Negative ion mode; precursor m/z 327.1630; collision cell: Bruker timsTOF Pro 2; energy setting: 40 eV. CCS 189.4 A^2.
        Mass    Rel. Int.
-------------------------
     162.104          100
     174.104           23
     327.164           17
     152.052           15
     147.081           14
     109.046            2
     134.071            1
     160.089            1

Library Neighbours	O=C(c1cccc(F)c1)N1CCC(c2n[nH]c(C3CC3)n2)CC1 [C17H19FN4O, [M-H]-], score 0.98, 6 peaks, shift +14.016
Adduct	[M-H]-
Neutral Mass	328.1699
Formula	C18H21FN4O
Smiles	Cc1ccc(C(=O)N2CCC(c3n[nH]c(C4CC4)n3)CC2)cc1F
